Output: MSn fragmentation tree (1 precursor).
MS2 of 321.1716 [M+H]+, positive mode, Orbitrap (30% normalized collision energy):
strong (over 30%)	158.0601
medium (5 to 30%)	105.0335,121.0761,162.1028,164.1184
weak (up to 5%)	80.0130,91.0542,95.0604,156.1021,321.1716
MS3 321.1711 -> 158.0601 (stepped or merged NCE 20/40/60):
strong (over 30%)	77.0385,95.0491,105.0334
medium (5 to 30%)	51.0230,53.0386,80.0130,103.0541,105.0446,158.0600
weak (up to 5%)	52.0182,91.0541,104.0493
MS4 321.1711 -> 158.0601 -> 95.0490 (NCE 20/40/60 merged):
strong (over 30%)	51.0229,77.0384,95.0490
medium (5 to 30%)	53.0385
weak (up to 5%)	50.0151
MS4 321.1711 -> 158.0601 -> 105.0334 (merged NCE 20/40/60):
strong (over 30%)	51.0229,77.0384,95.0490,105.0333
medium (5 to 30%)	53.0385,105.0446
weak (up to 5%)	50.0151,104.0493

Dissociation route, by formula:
C19H21N4O+ -(C9H13N3)-> C10H8NO+ -(C3H3N)-> C7H5O+
Molecular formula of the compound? C19H20N4O
Structure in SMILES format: c1ccc(-c2oncc2CN2CCN(c3ccccn3)CC2)cc1
What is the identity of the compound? 1-[(5-PHENYL-1,2-OXAZOL-4-YL)METHYL]-4-(PYRIDIN-2-YL)PIPERAZINE
